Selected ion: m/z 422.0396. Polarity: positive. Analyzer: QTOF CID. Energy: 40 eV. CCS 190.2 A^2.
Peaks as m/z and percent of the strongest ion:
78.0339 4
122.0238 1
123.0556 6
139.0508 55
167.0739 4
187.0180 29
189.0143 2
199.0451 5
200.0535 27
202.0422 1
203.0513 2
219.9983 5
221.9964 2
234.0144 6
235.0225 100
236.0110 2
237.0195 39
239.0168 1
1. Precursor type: [M+H]+
2. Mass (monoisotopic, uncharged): 421.0322
3. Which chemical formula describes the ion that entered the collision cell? C18H17ClN3O3S2+
4. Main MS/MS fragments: 234.0144 C12H9ClNS+, 200.0535 C12H10NS+, 123.0556 C6H7N2O+, 78.0339 C5H4N+
5. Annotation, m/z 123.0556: C6H7N2O+
6. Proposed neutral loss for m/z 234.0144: C6H8N2O3S
7. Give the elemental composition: C18H16ClN3O3S2
8. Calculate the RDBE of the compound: 12
9. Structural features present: amide; aniline nitrogen; sulfonamide; benzene ring; aryl chloride
10. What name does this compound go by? 4-({2-[(4-chlorophenyl)sulfanyl]phenyl}sulfamoyl)-1-methyl-1H-pyrrole-2-carboxamide
11. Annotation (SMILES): Cn1cc(S(=O)(=O)Nc2ccccc2Sc2ccc(Cl)cc2)cc1C(N)=O
